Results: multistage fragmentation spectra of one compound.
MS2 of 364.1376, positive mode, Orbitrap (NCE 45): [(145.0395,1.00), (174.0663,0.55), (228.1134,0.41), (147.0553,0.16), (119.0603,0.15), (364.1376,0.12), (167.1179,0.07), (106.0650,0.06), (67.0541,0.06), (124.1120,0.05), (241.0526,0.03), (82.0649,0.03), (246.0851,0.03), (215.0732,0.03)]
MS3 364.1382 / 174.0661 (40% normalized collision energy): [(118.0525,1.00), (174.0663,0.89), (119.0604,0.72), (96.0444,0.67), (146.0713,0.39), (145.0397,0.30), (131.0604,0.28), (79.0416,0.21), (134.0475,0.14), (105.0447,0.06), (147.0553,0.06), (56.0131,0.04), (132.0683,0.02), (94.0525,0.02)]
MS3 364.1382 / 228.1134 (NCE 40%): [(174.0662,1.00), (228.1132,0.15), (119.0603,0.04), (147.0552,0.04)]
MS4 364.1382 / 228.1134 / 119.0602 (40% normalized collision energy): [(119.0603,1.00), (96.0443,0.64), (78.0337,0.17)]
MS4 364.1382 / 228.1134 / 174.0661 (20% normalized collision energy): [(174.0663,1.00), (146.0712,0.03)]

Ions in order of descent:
C17H17F3N5O+, minus C8H9F3N2 gives C9H8N3O+
C17H17F3N5O+, minus C4H3F3N2 gives C13H14N3O+, minus C6H7NO gives C7H7N2+
C17H17F3N5O+, minus C4H3F3N2 gives C13H14N3O+, minus C4H6 gives C9H8N3O+
ADDUCT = [M+H]+
FORMULA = C17H16F3N5O
SMILES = O=C(c1cnc2ccccn12)N1CCC(n2ccc(C(F)(F)F)n2)CC1
